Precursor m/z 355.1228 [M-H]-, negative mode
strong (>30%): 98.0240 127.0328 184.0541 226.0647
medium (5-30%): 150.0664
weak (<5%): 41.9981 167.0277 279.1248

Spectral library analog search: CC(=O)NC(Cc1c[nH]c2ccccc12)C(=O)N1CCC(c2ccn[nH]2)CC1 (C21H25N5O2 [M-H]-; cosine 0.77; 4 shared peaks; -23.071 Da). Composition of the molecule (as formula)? C18H20N4O2S. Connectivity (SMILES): C(=O)(Nc1nc(C)c(C)s1)C(Cc1c[nH]c2ccccc12)NC(C)=O. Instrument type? Orbitrap ID-X. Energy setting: 30% (normalized).
